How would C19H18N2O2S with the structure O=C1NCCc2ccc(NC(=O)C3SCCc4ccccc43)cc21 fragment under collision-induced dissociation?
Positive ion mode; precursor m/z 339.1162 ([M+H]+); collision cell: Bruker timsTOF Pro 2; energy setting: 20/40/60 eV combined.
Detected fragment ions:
strong (>30%): 115.0546 149.0424
medium (5-30%): 163.0871
weak (<5%): 91.0545 120.0812 134.0192 339.1164
